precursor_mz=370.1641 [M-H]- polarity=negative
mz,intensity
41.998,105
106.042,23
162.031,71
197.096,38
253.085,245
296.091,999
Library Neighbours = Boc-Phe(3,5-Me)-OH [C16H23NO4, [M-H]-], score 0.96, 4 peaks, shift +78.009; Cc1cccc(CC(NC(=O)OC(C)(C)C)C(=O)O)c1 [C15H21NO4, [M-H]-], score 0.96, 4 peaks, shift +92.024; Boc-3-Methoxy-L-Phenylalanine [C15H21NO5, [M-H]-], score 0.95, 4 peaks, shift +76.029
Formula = C21H25NO5
Precursor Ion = C21H24NO5-
Diagnostic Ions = 41.998 = cyanate
Class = Organic acids and derivatives > Carboxylic acids and derivatives > Amino acids, peptides, and analogues
Name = Boc-Tyr(Bzl)-OH
Smiles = CC(C)(C)OC(=O)NC(Cc1ccc(OCc2ccccc2)cc1)C(=O)O
Instrument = Orbitrap ID-X
Collision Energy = NCE 20
